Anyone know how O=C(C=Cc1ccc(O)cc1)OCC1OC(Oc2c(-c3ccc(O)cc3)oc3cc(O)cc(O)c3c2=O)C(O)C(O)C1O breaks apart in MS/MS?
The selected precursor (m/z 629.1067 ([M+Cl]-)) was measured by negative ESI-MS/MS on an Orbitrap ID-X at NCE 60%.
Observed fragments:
# Major [above 30% of base peak]
255.0291, 284.0318, 285.0397
# Moderate [5-30%]
145.0288, 227.0343, 229.0498, 256.0367, 257.0446
